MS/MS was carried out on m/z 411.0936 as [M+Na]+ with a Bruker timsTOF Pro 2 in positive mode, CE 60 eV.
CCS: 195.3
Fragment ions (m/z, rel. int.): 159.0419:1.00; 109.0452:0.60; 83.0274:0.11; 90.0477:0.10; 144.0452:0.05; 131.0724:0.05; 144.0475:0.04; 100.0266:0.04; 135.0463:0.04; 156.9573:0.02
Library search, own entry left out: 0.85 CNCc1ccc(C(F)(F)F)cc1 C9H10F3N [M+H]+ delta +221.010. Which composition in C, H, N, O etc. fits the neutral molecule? C20H15F3N2O3. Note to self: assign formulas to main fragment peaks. 159.0419 C8H8NaO2+; 109.0452 C7H6F+. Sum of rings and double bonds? 13. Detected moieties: ester, benzene ring, trifluoromethyl. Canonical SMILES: Cc1cc(=O)c(C(=O)OCc2ccccc2C(F)(F)F)nn1-c1ccccc1.
